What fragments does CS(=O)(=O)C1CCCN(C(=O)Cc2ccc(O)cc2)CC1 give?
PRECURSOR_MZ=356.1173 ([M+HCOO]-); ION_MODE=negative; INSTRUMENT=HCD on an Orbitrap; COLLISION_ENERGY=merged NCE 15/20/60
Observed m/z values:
strong (>30%): 78.9854 310.1121
medium (5-30%): 44.9977 63.9619
